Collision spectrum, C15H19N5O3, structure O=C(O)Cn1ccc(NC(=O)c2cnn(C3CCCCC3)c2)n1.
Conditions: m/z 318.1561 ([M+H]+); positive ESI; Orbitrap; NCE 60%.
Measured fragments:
- large: 69.0444 [C3H5N2+] 95.0236 [C4H3N2O+]
- medium: 55.0539 [C4H7+] 81.0443 [C4H5N2+] 96.0552 [C4H6N3+] 122.0345 [C5H4N3O+] 218.0674 [C9H8N5O2+]
- small: 54.0336 83.0852 [C6H11+] 177.1022 [C10H13N2O+]
